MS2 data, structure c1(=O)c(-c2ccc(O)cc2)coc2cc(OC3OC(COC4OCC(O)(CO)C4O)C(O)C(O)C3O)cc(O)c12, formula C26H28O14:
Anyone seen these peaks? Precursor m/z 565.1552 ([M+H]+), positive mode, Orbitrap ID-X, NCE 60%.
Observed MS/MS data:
strong (>30%): 271.0602 [C15H11O5+]
medium (5-30%): 215.0706 153.0183 [C7H5O4+]
weak (<5%): 243.0654 [C14H11O4+] 149.0235 [C8H5O3+] 69.0334 [C4H5O+] 253.0498 [C15H9O4+]
